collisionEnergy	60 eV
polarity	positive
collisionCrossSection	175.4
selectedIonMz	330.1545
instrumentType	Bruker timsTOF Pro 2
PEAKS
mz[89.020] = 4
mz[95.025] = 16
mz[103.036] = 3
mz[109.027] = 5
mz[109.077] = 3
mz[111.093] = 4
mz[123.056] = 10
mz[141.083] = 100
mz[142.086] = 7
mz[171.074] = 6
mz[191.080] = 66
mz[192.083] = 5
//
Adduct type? [M+H]+. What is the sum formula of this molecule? C14H18F3N5O. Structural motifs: amide; pyrazole; trifluoromethyl. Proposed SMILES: CCn1ccc(C(=O)NC(c2c(C)nn(C)c2C)C(F)(F)F)n1.
